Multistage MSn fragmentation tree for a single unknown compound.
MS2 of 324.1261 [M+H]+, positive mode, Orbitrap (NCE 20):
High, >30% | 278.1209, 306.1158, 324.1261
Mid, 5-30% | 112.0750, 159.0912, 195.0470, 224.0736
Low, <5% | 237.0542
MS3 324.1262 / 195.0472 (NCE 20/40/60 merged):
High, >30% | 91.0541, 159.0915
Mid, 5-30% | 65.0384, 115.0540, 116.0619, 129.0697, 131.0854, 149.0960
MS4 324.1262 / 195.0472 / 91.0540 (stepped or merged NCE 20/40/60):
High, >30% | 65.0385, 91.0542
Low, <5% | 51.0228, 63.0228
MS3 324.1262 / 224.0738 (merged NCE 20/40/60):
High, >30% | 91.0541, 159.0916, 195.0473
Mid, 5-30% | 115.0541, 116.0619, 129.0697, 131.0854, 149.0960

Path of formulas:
C16H22NO4S+, minus C6H11NO2 gives C10H11O2S+, minus C3H4O2S gives C7H7+
C16H22NO4S+, minus C5H8O2 gives C11H14NO2S+
1. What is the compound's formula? C16H21NO4S
2. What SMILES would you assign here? O=C(O)C1CCN(S(=O)(=O)c2ccc3c(c2)CCCC3)CC1
